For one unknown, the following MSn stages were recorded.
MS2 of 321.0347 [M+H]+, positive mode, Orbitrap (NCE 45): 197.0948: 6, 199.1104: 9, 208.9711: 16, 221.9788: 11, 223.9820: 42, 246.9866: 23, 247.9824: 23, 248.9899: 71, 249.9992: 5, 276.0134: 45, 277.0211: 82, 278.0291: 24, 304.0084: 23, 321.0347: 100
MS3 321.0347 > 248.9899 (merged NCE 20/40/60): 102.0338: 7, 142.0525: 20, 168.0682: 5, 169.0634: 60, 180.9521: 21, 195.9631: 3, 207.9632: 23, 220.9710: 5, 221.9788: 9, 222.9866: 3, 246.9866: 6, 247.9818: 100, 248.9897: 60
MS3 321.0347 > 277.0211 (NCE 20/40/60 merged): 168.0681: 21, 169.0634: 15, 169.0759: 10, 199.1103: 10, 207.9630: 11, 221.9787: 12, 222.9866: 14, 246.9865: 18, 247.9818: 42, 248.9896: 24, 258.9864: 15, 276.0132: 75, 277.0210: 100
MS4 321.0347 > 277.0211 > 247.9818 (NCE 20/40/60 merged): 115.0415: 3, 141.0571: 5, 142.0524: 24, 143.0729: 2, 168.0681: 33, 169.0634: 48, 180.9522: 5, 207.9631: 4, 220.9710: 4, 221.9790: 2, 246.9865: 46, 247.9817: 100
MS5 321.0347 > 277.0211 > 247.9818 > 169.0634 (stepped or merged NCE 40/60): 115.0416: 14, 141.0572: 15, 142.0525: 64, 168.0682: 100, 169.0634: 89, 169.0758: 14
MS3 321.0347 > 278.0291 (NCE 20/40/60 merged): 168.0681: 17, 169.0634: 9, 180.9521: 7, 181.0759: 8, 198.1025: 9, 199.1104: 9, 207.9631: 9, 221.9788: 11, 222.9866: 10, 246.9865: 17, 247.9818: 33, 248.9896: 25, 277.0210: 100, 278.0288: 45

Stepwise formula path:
C13H14BrN4O+ -(CH2NO)-> C12H12BrN3+ -(C2H5)-> C10H7BrN3+ -(Br)-> C10H7N3+
C13H14BrN4O+ -(CHNO)-> C12H13BrN3+
{"formula": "C13H13BrN4O", "smiles": "NC(=O)C1CCCN1c1ncnc2ccc(Br)cc12"}
